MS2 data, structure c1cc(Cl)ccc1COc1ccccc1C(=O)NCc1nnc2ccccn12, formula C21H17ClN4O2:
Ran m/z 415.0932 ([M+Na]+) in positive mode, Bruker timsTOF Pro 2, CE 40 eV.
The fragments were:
x=167.0246 | ab=3
x=167.0284 | ab=3
x=169.0482 | ab=100
x=170.0562 | ab=96
x=212.0488 | ab=5
x=290.0797 | ab=51
x=291.0763 | ab=3
